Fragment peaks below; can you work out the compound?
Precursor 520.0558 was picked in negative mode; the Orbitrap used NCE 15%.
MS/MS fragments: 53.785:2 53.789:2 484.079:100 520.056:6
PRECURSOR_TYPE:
[M+Cl]-
Main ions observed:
484.079 C20H16Cl2N9O2-
Formula:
C20H17Cl2N9O2
What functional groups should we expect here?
nitro; benzene ring; pyridine; imidazole; pyrimidine; aryl chloride
Suggested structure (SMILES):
Nc1nc(NCCNc2ncc(-n3ccnc3)c(-c3ccc(Cl)cc3Cl)n2)ccc1[N+](=O)[O-]
